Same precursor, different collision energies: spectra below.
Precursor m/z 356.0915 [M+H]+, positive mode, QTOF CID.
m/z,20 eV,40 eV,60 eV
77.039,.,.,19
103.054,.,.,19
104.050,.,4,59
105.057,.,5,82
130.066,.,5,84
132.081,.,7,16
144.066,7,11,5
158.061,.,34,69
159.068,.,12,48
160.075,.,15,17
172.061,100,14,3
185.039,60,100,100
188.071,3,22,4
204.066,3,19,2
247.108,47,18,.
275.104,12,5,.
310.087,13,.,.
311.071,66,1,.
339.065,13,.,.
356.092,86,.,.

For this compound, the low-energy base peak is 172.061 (C7H10NO4+) and the high-energy base peak is 185.039 (C7H9N2O2S+).
fragments: 339.065 C14H15N2O6S+, 311.071 C13H15N2O5S+, 310.087 C13H16N3O4S+, 275.104 C14H15N2O4+, 247.108 C13H15N2O3+, 188.071 C11H10NO2+, 185.039 C7H9N2O2S+, 172.061 C7H10NO4+
formula: C14H17N3O6S
smiles: c1(N2CC(C(=O)N(C)CC(=O)O)CC2=O)cccc(S(N)(=O)=O)c1
name: 2-{N-methyl-1-[5-oxo-1-(3-sulfamoylphenyl)pyrrolidin-3-yl]formamido}acetic acid
